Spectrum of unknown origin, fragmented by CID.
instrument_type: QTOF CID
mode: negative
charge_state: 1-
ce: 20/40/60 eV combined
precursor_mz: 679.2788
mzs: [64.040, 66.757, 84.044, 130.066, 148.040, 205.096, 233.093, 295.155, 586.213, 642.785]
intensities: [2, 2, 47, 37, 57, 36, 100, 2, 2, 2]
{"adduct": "[2M-H]-", "neutral_mass": "340.1423", "precursor_ion": "C38H39N4O8-", "formula": "C19H20N2O4", "groups": "amide, lactam, phenol, benzene ring", "smiles": "CC1Oc2ccccc2N(CC(=O)N(C)Cc2ccc(O)cc2)C1=O"}
